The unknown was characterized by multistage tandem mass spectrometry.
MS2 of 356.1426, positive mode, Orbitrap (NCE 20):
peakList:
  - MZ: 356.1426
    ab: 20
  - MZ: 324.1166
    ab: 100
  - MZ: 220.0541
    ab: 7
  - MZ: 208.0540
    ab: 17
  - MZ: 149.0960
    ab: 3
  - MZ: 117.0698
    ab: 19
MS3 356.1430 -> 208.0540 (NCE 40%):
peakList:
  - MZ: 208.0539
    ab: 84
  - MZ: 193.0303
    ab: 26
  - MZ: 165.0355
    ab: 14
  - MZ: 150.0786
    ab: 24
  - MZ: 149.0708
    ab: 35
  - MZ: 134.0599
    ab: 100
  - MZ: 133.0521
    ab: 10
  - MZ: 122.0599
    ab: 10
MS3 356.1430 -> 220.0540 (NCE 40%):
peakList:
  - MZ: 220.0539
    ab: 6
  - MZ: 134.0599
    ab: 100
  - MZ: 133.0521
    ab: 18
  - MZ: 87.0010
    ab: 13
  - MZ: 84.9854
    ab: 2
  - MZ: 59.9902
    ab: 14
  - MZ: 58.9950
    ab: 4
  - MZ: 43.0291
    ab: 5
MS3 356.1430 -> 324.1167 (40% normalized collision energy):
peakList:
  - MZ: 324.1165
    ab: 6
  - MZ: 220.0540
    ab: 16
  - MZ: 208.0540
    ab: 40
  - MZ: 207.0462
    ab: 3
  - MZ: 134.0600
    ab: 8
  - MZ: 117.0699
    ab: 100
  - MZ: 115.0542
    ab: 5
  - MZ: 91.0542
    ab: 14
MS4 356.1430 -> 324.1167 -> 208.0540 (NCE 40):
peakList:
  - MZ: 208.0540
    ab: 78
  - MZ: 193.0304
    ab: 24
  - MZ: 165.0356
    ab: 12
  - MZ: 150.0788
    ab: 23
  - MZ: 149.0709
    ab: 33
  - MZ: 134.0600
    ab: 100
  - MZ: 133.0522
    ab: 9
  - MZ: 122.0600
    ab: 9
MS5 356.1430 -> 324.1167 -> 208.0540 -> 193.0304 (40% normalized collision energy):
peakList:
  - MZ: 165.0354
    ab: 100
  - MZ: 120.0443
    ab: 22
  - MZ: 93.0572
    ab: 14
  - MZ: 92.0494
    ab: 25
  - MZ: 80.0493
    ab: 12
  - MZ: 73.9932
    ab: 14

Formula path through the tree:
C19H22N3O2S+ -(C10H12O)-> C9H10N3OS+
C19H22N3O2S+ -(C9H12O)-> C10H10N3OS+
C19H22N3O2S+ -(CH4O)-> C18H18N3OS+ -(C9H8)-> C9H10N3OS+ -(CH3)-> C8H7N3OS+
{"adduct": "[M+H]+", "formula": "C19H21N3O2S", "smiles": "COc1ccc(-c2nc(SCC(Cc3ccccc3)OC)n[nH]2)cc1"}
